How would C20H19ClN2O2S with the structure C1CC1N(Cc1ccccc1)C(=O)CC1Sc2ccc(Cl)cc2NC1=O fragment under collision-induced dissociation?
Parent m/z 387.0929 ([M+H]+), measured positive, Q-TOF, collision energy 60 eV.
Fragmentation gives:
ions = [(221.9782, 7), (197.9779, 47), (193.9832, 7), (183.9990, 7), (169.9832, 100), (159.0138, 2), (150.0108, 2), (149.0292, 2), (142.9722, 3), (134.0064, 5), (91.0549, 93)]
CCS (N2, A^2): 191.2
